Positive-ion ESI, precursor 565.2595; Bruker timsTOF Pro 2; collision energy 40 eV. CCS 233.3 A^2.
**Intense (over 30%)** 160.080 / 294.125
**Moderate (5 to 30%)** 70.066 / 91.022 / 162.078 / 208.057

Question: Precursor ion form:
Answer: [2M+Na]+
Question: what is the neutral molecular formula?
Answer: C12H21N3O2S
Question: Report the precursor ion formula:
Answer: C24H42N6NaO4S2+
Question: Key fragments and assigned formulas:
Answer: 294.125 C12H21N3NaO2S+, 91.022 C3H7OS+, 70.066 C4H8N+
Question: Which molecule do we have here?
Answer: 2,6-dimethyl-4-[(5-propyl-1,2,4-oxadiazol-3-yl)methyl]-1lambda4-thiomorpholin-1-one
Question: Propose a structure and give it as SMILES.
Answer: CCCc1nc(CN2CC(C)S(=O)C(C)C2)no1
